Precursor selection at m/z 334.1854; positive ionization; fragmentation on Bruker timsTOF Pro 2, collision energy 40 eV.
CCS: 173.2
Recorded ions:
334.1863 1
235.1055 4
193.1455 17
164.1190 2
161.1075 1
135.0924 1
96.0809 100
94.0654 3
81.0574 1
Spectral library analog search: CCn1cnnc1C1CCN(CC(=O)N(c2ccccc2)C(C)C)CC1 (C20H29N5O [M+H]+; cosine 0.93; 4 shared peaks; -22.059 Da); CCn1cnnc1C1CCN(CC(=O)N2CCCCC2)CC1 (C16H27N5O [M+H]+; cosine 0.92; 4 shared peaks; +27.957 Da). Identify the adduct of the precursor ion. [M+H]+. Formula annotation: C14H22F3N5O. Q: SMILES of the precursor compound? CCn1cnnc1C1CCN(CC(=O)N(C)CC(F)(F)F)CC1.
